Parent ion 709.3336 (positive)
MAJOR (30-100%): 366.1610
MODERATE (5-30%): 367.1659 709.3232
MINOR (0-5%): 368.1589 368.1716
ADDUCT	[2M+Na]+
NEUTRAL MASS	343.1718
FORMULA	C19H25N3OS
FRAGMENTS	366.1610 C19H25N3NaOS+
INSTRUMENT	Bruker timsTOF Pro 2
COLLISION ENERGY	20 eV
CCS	262.1
